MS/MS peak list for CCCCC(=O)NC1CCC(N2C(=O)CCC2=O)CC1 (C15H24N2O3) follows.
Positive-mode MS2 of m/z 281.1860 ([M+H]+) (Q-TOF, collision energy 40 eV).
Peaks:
# Big peaks
100.0397 [C4H6NO2+]
# Mid-size peaks
72.0447 [C3H6NO+],81.0702 [C6H9+],102.0917 [C5H12NO+],180.1026 [C10H14NO2+],197.1288 [C10H17N2O2+]
# Small peaks
79.0545 [C6H7+],82.0290 [C4H4NO+]
CCS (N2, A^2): 169.0
